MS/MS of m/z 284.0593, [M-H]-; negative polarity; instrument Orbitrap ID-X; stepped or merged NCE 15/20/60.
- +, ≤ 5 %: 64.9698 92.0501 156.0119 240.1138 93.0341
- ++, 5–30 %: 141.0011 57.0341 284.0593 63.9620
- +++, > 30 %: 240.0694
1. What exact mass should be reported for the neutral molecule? 285.0671
2. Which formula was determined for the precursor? C12H14NO5S-
3. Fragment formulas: 240.0694 C11H14NO3S-; 141.0011 C6H5O2S-; 57.0341 C3H5O-
4. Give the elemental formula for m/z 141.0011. C6H5O2S-
5. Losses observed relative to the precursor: CO2 (carbon dioxide) to 240.0694
6. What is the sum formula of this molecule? C12H15NO5S
7. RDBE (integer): 6
8. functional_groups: carboxylic acid, sulfonamide, benzene ring, morpholine
9. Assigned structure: O=C(O)CC1COCCN1S(=O)(=O)c1ccccc1
